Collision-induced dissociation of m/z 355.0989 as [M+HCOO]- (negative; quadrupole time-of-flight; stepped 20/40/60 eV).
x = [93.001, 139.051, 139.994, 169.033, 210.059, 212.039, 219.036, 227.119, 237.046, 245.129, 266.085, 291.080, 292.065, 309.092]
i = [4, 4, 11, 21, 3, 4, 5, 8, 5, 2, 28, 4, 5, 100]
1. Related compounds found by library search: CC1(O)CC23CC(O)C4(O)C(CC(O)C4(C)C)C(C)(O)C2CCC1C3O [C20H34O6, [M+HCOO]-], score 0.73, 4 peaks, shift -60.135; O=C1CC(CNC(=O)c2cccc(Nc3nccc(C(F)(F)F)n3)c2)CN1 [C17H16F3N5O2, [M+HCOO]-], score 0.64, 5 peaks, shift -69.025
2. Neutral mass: 310.0987
3. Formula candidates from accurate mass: C11H16F6O3 (+1.1 ppm), C14H18N2O4S (+6.3 ppm), C19H18O2S (-6.6 ppm), C12H20F2N2OS2 (+7.0 ppm), C8H19N6O3PS (+9.7 ppm); 54 CHNOPSFCl formulas within 10 ppm
4. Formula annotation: C14H18N2O4S
5. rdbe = 7
6. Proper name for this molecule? (2S)-1-[4-(ethanesulfonyl)benzoyl]pyrrolidine-2-carboxamide
7. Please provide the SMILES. CCS(=O)(=O)c1ccc(C(=O)N2CCCC2C(N)=O)cc1
